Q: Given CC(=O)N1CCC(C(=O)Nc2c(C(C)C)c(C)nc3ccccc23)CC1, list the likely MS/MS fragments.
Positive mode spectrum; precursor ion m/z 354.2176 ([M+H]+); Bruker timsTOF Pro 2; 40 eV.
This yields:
{"ms2": [[84.081,0.07],[112.076,0.12],[126.092,0.04],[159.092,0.04],[185.108,0.05],[201.139,1.00],[203.127,0.03]]}
